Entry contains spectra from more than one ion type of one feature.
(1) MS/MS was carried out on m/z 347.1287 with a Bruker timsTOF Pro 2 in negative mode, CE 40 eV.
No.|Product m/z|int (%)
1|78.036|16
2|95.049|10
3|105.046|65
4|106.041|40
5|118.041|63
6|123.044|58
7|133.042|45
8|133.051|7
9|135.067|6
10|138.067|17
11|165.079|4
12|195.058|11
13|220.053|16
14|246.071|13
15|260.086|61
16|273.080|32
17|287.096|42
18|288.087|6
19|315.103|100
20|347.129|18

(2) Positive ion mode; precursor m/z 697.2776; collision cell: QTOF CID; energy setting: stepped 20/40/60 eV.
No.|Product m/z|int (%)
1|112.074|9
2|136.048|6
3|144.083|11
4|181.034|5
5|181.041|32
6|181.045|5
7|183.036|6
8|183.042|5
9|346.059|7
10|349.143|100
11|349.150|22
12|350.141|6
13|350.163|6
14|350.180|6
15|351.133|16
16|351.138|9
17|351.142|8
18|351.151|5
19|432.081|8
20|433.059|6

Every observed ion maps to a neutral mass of 348.1360 from 347.1287 as [M-H]-, 348.1352 from 697.2776 as [2M+H]+.
1. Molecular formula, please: C17H21ClN4O2
2. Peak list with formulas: from the [M-H]- precursor, 315.103 C16H16ClN4O-; 260.086 C15H15ClNO-; 118.041 C6H4N3-; 106.041 C5H4N3-; 105.046 C6H5N2-
3. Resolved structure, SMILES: c1[nH]nnc1C1CN(C(=O)c2ccc(C(C)C)c(Cl)c2)CC1OC
4. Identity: 4-[(3S,4S)-1-[3-chloro-4-(propan-2-yl)benzoyl]-4-methoxypyrrolidin-3-yl]-1H-1,2,3-triazole
